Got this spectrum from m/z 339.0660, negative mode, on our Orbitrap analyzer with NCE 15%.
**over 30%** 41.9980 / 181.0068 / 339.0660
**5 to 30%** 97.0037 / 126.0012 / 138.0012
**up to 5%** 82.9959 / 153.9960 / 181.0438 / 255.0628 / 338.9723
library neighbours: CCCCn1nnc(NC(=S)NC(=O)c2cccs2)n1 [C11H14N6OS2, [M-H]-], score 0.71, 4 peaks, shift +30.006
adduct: [M-H]-
candidate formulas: C9H14ClF5N4O2 (+2.2 ppm), C7H13F5N6O2S (-2.4 ppm), C15H12N6O2S (-2.8 ppm), C11H14F6O5 (-3.7 ppm), C10H15F2N4O5P (-4.5 ppm); 61 CHNOPSFCl formulas within 5 ppm
formula: C15H12N6O2S
smiles: Cn1nnc2ccc(-c3noc(CNC(=O)c4cccs4)n3)cc21
